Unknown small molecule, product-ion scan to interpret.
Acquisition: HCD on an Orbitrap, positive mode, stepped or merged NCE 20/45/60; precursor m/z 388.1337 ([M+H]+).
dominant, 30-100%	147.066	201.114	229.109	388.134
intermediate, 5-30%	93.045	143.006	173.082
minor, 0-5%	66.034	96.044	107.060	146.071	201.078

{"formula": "C19H19ClFN5O", "smiles": "O=C(NCc1ccc(F)c(Cl)c1)C1CCN(c2nnc3ccccn23)CC1", "name": "N-[(3-CHLORO-4-FLUOROPHENYL)METHYL]-1-{[1,2,4]TRIAZOLO[4,3-A]PYRIDIN-3-YL}PIPERIDINE-4-CARBOXAMIDE"}
